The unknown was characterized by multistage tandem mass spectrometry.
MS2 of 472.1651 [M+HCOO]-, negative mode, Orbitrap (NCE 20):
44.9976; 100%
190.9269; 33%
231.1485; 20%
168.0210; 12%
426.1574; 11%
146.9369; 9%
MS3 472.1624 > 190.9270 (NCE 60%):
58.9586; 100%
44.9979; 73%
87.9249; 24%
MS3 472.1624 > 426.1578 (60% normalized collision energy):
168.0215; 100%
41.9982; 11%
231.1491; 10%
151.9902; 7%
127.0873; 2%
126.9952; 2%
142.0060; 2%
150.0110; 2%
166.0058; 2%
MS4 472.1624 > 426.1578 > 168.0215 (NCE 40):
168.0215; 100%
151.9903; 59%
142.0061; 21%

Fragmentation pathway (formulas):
C24H27ClN3O5- -(CH2O2)-> C23H25ClN3O3- -(C15H18N2O2)-> C8H7ClNO-
{"formula": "C23H26ClN3O3", "name": "1-(6-CHLORO-3,4-DIHYDRO-2H-1,4-BENZOXAZINE-4-CARBONYL)-N-(1-PHENYLETHYL)PIPERIDINE-4-CARBOXAMIDE", "smiles": "CC(NC(=O)C1CCN(C(=O)N2CCOc3ccc(Cl)cc32)CC1)c1ccccc1"}
